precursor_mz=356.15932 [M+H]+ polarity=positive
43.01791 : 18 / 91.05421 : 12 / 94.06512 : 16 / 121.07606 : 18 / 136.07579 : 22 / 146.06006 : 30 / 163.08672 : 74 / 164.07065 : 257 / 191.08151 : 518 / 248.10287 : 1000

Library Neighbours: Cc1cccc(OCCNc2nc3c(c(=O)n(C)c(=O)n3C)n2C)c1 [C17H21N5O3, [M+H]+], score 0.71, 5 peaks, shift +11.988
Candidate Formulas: C14H22ClN7O2 (-0.9 ppm), C16H25ClF3NO2 (-1.5 ppm), C19H21N3O4 (-3.3 ppm), C11H23ClFN7O3 (-4.1 ppm), C15H17N9O2 (+4.3 ppm); 30 CHNOPSFCl formulas within 5 ppm
Formula: C19H21N3O4
Precursor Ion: C19H22N3O4+
Fragments: 248.10287 C12H14N3O3+; 191.08151 C10H11N2O2+; 163.08672 C9H11N2O+
Rdbe: 11
Smiles: COc1ccc(C2=C(C(C)=O)C(C)Nc3c2c(=O)n(C)c(=O)n3C)cc1
Instrument: Orbitrap ID-X
Collision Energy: merged NCE 15/20/60
